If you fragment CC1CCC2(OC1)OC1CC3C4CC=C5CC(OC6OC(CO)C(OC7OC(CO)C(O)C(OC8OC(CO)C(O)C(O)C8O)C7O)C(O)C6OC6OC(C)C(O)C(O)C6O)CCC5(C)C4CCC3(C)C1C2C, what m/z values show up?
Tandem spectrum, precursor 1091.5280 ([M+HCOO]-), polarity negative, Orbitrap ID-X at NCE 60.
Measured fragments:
30-100%: m/z 59.013 71.013 85.029 89.024 101.024 113.024
5-30%: m/z 73.029
